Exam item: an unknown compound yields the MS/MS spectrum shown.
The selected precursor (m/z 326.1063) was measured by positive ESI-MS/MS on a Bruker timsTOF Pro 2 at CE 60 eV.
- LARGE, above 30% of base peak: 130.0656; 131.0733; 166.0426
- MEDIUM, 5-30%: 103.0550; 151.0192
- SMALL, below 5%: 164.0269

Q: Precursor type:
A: [M+H]+
Q: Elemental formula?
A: C18H16ClN3O
Q: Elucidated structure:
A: Cn1c(CN2CCc3c(Cl)cccc32)nc2ccccc2c1=O
